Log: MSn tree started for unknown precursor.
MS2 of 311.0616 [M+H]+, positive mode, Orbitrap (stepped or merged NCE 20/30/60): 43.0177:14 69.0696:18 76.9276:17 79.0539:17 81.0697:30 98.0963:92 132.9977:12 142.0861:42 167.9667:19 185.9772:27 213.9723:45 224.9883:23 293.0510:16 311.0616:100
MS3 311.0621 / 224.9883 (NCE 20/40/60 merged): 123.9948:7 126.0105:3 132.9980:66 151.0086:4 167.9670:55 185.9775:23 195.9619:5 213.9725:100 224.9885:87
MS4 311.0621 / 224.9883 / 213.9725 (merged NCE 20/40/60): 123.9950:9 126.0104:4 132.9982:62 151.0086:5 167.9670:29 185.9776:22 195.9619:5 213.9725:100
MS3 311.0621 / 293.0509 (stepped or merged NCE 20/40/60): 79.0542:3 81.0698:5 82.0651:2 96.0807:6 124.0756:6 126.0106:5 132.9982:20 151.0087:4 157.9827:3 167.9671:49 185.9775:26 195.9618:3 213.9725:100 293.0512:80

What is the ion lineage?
C14H16ClN2O2S+, minus C5H10O gives C9H6ClN2OS+
C14H16ClN2O2S+, minus H2O gives C14H14ClN2OS+
- What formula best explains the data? C14H15ClN2O2S
- Resolved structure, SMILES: c12ccc(Cl)cc1nc(C(=O)N1CCC(CO)CC1)s2
- Exam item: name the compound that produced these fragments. [1-(5-chloro-1,3-benzothiazole-2-carbonyl)piperidin-4-yl]methanol
